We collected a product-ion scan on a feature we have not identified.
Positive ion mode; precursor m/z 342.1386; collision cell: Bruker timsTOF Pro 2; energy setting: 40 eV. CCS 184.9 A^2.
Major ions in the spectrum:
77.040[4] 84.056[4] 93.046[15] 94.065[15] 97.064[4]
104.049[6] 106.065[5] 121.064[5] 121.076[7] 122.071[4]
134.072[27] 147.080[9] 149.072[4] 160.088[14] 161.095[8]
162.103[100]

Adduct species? [M+H]+
Top-ranked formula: C17H19N5OS
Groups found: methoxy; thioether; benzene ring; imidazole
Annotation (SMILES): COc1ccc2nc(SCc3nnc(C4CC4)n3C3CC3)[nH]c2c1
